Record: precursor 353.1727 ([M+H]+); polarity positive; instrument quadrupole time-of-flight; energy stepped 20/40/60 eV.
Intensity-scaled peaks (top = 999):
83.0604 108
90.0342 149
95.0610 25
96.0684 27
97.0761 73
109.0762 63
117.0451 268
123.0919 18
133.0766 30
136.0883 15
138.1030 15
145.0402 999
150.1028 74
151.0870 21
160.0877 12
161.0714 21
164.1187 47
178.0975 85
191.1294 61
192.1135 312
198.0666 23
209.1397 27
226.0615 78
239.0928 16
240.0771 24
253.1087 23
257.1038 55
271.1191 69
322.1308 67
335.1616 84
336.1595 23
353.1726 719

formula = C18H20N6O2
smiles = CN1C(=O)CCC(NC(=O)c2cccc3cn[nH]c23)C1c1nccn1C
